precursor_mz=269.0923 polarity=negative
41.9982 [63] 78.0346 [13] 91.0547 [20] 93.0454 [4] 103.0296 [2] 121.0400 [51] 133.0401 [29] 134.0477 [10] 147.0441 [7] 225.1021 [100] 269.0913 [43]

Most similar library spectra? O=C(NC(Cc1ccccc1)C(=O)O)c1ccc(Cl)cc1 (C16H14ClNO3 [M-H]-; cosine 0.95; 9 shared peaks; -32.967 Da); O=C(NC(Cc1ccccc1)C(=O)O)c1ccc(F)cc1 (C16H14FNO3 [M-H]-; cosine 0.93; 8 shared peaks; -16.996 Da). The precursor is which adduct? [M-H]-. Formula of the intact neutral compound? C15H14N2O3. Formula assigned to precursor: C15H13N2O3-. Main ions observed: 225.1021 C14H13N2O-, 147.0441 C9H7O2-, 134.0477 C7H6N2O-, 133.0401 C7H5N2O-, 121.0400 C6H5N2O-, 91.0547 C7H7-, 78.0346 C5H4N-, 41.9982 CNO-. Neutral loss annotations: CO2 (carbon dioxide) to 225.1021. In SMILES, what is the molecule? O=C(NC(Cc1ccccc1)C(=O)O)c1cccnc1. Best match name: 3-phenyl-2-[(pyridin-3-yl)formamido]propanoic acid. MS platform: Orbitrap ID-X, MSn scans merged into one pseudo-MS2. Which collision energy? stepped or merged NCE 20/30/40/60.
